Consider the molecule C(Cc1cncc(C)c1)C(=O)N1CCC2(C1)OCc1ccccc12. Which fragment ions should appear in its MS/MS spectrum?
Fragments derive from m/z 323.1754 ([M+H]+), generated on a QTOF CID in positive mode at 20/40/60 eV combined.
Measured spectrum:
mz 91.0551; i 2; assignment C7H7+ / mz 106.0661; i 6; assignment C7H8N+ / mz 120.0816; i 14; assignment C8H10N+ / mz 128.0627; i 3; assignment C10H8+ / mz 129.0705; i 13; assignment C10H9+ / mz 131.0863; i 5; assignment C10H11+ / mz 143.0738; i 5; assignment C10H9N+ / mz 148.0765; i 14; assignment C9H10NO+ / mz 158.0971; i 23; assignment C11H12N+ / mz 159.0924; i 4; assignment C10H11N2+ / mz 176.1078; i 5; assignment C11H14NO+ / mz 323.1773; i 100; assignment C20H23N2O2+
CCS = 186.1
